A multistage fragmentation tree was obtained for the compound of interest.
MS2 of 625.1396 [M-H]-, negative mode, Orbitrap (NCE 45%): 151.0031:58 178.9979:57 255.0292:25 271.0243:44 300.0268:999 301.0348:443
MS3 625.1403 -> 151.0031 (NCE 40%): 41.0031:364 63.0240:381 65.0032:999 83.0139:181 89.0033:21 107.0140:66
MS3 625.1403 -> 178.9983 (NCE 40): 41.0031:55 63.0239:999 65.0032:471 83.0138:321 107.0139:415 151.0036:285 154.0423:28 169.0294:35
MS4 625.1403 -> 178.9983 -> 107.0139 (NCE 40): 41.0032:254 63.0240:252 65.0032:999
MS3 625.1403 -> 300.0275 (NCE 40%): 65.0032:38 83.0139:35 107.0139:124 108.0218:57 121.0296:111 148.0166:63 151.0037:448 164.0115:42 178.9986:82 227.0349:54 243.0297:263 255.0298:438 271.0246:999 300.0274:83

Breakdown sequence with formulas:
C27H29O17- -(C12H21O10)-> C15H8O7-
{"formula": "C27H30O17", "class": "Flavonoids", "smiles": "O=c1c(OC2OC(COC3OC(CO)C(O)C(O)C3O)C(O)C(O)C2O)c(-c2ccc(O)c(O)c2)oc2cc(O)cc(O)c12", "name": "Quercetin 3-gentiobioside"}
